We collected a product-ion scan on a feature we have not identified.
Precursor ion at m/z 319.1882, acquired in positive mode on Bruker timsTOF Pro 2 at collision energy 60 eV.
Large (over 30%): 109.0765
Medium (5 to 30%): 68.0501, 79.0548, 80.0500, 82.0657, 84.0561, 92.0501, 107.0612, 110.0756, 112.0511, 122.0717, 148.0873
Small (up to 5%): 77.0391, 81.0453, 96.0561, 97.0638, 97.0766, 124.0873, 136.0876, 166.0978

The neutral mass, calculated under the [M+H]+ assumption, is 319.1882 - 1.0073 = 318.1809 Da.
Note: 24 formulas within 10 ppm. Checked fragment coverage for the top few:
C15H22N6O2 +1.6 ppm, 95%
C13H21F3N6 +9.3 ppm, 95%
C10H20F2N10 -9.8 ppm, 95%
Fragment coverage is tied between C15H22N6O2 and C13H21F3N6; the assignment is C15H22N6O2 (+1.6 ppm, RDBE 8).
Fragment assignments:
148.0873 C8H10N3+, loss of C7H13N3O2
122.0717 C6H8N3+, loss of C9H15N3O2
112.0511 C4H6N3O+, loss of C11H17N3O
109.0765 C6H9N2+, loss of C9H14N4O2
92.0501 C6H6N+, loss of C9H17N5O2
84.0561 C3H6N3+, loss of C12H17N3O2
82.0657 C5H8N+, loss of C10H15N5O2
80.0500 C5H6N+, loss of C10H17N5O2
68.0501 C4H6N+, loss of C11H17N5O2
Fragment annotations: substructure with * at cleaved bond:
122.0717 *CCC(*)c1nc(C)n[nH]1
112.0511 *OC(*)c1nc(C)n[nH]1
109.0765 *Cn1nc(C)cc1C
84.0561 *c1nc(C)n[nH]1
Record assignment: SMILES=c1c(C)nn(CC(=O)NCC2CCC(c3nc(C)n[nH]3)O2)c1C; formula=C15H22N6O2
